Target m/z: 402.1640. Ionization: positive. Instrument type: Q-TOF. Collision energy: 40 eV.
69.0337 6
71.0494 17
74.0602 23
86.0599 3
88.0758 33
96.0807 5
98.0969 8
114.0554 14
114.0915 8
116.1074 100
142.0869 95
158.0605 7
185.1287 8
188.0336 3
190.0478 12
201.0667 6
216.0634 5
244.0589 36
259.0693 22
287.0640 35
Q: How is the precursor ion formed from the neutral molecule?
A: [M+H]+
Q: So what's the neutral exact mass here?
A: 401.1562
Q: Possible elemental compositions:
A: C18H22F3N3O4 (+1.2 ppm), C21H19N7O2 (-8.2 ppm), C16H30F2NO4PS (-8.5 ppm), C18H28FN3O2S2 (-9.9 ppm); 115 CHNOPSFCl formulas within 10 ppm
Q: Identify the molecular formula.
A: C18H22F3N3O4
Q: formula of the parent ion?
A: C18H23F3N3O4+
Q: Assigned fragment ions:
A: 244.0589 C11H9F3NO2+, 142.0869 C7H12NO2+, 116.1074 C6H14NO+
Q: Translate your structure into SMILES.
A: CCN(C(=O)NC1CCN(c2cccc(OC(F)(F)F)c2)C1=O)C1CCOC1
Q: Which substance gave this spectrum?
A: 3-ethyl-1-{2-oxo-1-[3-(trifluoromethoxy)phenyl]pyrrolidin-3-yl}-3-(oxolan-3-yl)urea
